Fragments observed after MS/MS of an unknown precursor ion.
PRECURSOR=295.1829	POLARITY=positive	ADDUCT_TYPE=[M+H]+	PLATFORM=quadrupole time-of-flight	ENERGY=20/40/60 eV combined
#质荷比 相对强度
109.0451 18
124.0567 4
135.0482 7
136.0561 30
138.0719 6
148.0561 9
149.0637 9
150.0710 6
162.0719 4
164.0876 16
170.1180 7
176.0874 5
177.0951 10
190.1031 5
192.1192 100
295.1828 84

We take [M+H]+, so the intact neutral weighs 295.1829 - 1.0073 = 294.1756 Da.
Entry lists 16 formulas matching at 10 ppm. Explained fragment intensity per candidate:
C16H23FN2O2 +4.3 ppm, 96%
C14H31O2PS -8.9 ppm, 85%
C9H20F2N8O +9.6 ppm, 68%
The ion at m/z 109.0451 discriminates the candidates: C16H23FN2O2 gives C7H6F+, while C14H31O2PS offers no subformula.
Assigned: C16H23FN2O2; ppm error +4.3; rings + double bonds 6.
Fragment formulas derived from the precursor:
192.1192 C12H15FN+, loss of C4H9NO2
177.0951 C11H12FN+, loss of C5H12NO2
164.0876 C10H11FN+, loss of C6H13NO2
136.0561 C8H7FN+, loss of C8H17NO2
109.0451 C7H6F+, loss of C9H18N2O2; fluorobenzyl
Explained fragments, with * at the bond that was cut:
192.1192 *C1CCCN(c2ccc(F)cc2C)C1
177.0951 *c1cc(F)ccc1N1CCCC(*)C1
109.0451 *c1ccc(F)cc1C
It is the C16H23FN2O2 compound drawn as CCOCC(=O)NC1CCCN(c2ccc(F)cc2C)C1.
